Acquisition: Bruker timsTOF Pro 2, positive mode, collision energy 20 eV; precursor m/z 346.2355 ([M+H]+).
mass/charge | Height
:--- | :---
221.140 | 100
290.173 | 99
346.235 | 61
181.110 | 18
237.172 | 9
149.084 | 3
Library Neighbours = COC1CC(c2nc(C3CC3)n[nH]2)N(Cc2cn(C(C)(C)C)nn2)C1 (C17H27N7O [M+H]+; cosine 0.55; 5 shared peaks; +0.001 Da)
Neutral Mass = 345.2277
Formula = C17H27N7O
Fragments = 290.173 C13H20N7O+; 221.140 C11H17N4O+; 181.110 C8H13N4O+
Neutral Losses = C4H8 (butene) to 290.173
Groups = methoxy, tertiary amine, pyrrolidine
Smiles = COC1CC(c2nc(C3CC3)n[nH]2)N(Cc2ncnn2C(C)(C)C)C1
